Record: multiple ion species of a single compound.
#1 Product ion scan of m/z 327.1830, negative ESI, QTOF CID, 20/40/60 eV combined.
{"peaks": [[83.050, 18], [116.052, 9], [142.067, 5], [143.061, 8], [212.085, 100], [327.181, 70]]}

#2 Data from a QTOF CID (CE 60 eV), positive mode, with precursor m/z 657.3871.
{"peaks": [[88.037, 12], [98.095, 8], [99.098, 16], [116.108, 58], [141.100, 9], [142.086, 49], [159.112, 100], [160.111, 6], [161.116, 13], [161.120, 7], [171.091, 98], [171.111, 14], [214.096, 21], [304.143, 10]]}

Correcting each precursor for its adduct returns 328.1903 from 327.1830 as [M-H]-, 328.1899 from 657.3871 as [2M+H]+.
Give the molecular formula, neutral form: C18H24N4O2. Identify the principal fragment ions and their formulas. from the [M-H]- precursor, 212.085 C12H10N3O-, 143.061 C9H7N2-, 142.067 C10H8N-, 116.052 C8H6N-, 83.050 C5H7O-. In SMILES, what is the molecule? N(C(=O)N1CCCC(CO)C1)C(C)c1cccc(-n2cccn2)c1.
